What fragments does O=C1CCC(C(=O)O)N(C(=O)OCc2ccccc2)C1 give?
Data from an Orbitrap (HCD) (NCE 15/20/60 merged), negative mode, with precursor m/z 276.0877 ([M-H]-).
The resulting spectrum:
> 30 % | 168.0294 [C7H6NO4-]
5–30 % | 96.0448 [C5H6NO-], 124.0397 [C6H6NO2-], 276.0870 [C14H14NO5-], 125.0237 [C6H5O3-], 81.0339 [C5H5O-], 135.0445 [C8H7O2-], 41.9980 [CNO-]
≤ 5 % | 82.0292 [C4H4NO-], 97.0288 [C5H5O2-]
